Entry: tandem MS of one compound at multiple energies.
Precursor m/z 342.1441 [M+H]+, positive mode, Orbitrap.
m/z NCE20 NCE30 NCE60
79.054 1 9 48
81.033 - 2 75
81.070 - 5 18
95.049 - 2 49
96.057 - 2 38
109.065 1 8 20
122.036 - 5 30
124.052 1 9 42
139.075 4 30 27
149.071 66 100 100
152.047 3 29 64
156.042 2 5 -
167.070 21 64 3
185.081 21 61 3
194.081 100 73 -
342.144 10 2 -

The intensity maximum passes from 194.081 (C10H12NO3+) at low energy to 149.071 (C8H9N2O+) at high energy.
fragments: 194.081 C10H12NO3+; 167.070 C9H11O3+; 152.047 C8H8O3+; 149.071 C8H9N2O+; 139.075 C8H11O2+; 124.052 C7H8O2+; 122.036 C7H6O2+; 109.065 C7H9O+
formula: C18H19N3O4
smiles: COc1cc(C=Nn2c(C)cc(C)c(C#N)c2=O)cc(OC)c1OC
